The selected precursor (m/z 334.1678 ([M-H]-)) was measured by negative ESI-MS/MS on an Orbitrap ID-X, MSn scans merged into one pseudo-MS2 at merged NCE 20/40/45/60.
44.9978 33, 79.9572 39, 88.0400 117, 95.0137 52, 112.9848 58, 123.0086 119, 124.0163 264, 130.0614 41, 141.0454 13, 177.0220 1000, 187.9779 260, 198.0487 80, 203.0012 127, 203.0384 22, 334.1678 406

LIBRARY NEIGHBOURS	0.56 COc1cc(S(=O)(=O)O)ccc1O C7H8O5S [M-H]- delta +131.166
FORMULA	C18H26ClN3O
FRAGMENTS	177.0220 C9H6ClN2-
NAME	Hydroxychloroquine
SMILES	C(C)(CCCN(CC)CCO)Nc1ccnc2cc(Cl)ccc12
